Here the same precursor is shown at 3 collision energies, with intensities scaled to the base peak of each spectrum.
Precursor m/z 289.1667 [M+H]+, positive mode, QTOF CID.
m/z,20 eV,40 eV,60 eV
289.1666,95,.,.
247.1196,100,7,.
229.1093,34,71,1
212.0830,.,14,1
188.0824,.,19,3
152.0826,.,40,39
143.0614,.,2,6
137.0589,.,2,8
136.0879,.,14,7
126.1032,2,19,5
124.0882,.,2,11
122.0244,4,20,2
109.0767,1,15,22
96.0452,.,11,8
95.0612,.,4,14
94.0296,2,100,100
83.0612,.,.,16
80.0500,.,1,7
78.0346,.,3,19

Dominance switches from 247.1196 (C12H15N4O2+) to 94.0296 (C5H4NO+) across the collision energy range.
Peak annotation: 247.1196 C12H15N4O2+; 229.1093 C12H13N4O+; 212.0830 C12H10N3O+; 152.0826 C7H10N3O+; 136.0879 C7H10N3+; 126.1032 C6H12N3+; 124.0882 C6H10N3+; 122.0244 C6H4NO2+. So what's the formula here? C15H20N4O2. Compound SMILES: Cc1nn(C)c(C)c1NC(=O)c1cccc(OC(C)C)n1.
